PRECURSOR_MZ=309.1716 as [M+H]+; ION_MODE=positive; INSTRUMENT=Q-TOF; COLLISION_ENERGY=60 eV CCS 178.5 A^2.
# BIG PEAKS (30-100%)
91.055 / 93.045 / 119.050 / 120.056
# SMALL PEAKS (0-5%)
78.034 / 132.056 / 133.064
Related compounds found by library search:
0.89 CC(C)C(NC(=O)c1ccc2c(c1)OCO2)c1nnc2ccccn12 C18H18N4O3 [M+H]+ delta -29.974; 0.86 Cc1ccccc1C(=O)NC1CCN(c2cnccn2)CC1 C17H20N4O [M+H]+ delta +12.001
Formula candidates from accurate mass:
C10H22ClFN8 (+1.1 ppm), C18H20N4O (+2.0 ppm), C18H28S2 (+3.5 ppm), C16H30Cl2O (-9.9 ppm); 25 CHNOPSFCl formulas within 10 ppm
Neutral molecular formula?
C18H20N4O
Deduce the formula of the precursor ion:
C18H21N4O+
Peak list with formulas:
120.056 C6H6N3+; 119.050 C8H7O+; 91.055 C7H7+; 78.034 C5H4N+
Best-matching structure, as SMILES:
CCCC(NC(=O)c1ccccc1C)c1nnc2ccccn12
